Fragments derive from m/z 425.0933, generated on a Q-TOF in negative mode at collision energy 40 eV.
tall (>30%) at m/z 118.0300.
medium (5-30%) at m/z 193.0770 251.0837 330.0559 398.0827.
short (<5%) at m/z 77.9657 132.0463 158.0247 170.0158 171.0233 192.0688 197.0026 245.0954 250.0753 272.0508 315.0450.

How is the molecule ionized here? [M-H]-
Formulas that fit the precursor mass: C16H25F2N2O3PS2 (-1.5 ppm), C20H18N4O5S (+1.8 ppm), C11H25Cl2FN6O4S (-3.1 ppm); 278 CHNOPSFCl formulas within 10 ppm
Which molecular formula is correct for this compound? C20H18N4O5S
Report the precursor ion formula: C20H17N4O5S-
Molecular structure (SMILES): Cc1noc(NS(=O)(=O)c2ccc(NC(=O)COc3ccc(C#N)cc3)cc2)c1C
